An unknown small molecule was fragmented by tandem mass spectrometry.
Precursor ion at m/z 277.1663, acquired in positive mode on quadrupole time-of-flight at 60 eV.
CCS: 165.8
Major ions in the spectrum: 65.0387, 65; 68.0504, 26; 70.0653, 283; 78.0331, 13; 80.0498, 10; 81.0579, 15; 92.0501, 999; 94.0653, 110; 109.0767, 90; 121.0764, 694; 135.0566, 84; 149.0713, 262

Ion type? [M+H]+. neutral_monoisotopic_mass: 276.1586. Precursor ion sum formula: C14H21N4O2+. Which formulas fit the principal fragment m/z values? 121.0764 C7H9N2+; 92.0501 C6H6N+; 70.0653 C4H8N+. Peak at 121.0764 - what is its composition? C7H9N2+. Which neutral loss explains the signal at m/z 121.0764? C7H12N2O2. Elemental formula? C14H20N4O2. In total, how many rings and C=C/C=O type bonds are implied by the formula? 7. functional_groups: amide, tertiary amine, pyridine. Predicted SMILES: C=CCNC(=O)CN(C)CC(=O)Nc1cccc(C)n1.
